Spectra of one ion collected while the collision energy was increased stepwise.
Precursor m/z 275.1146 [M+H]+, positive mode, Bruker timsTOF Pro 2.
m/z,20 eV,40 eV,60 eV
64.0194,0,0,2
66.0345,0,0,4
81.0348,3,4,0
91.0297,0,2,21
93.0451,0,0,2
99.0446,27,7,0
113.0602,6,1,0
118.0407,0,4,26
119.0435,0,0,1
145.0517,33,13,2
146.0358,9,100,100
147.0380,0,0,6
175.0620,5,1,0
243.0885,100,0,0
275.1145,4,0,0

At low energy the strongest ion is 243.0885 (C12H11N4O2+), but at high energy 146.0358 (C7H4N3O+) outgrows it.
{"fragments": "243.0885 C12H11N4O2+, 146.0358 C7H4N3O+, 145.0517 C7H5N4+, 118.0407 C6H4N3+, 99.0446 C5H7O2+", "formula": "C13H14N4O3", "name": "methyl 1-[({pyrazolo[1,5-a]pyrimidin-2-yl}formamido)methyl]cyclopropane-1-carboxylate", "smiles": "COC(=O)C1(CNC(=O)c2cc3ncccn3n2)CC1"}
